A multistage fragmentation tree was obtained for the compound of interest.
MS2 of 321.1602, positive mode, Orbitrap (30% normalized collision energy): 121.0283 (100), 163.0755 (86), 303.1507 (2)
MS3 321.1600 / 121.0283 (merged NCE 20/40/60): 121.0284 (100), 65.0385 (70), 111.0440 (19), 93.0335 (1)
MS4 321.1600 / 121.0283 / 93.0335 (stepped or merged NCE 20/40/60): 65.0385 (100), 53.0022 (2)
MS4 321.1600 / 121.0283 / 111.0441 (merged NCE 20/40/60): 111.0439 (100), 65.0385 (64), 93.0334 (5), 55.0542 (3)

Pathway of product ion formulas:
C20H21N2O2+, minus C13H16N2 gives C7H5O2+, minus CO gives C6H5O+
1. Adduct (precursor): [M+H]+
2. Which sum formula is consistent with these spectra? C20H20N2O2
3. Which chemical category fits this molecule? Quinolines and derivatives
4. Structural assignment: C(C)(C)Oc1ccc(C(=O)Nc2cccc3ccc(C)nc23)cc1
